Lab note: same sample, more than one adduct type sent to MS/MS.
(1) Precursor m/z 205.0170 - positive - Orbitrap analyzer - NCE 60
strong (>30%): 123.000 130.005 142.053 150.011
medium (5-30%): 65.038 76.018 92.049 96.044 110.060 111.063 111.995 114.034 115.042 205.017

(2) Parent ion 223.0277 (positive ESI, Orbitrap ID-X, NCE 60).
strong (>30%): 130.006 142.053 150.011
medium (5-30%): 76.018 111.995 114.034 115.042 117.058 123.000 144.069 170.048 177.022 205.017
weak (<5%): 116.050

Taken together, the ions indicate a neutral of 222.0203 from 205.0170 as [M+H-H2O]+, 222.0204 from 223.0277 as [M+H]+.
- Which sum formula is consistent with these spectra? C10H7ClN2O2
- Assigned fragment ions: from the [M+H-H2O]+ precursor, 142.053 C9H6N2+, 111.995 C5H3ClN+, 96.044 C5H6NO+, 76.018 C5H2N+
- SMILES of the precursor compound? O=C(O)c1cccn1-c1ncccc1Cl
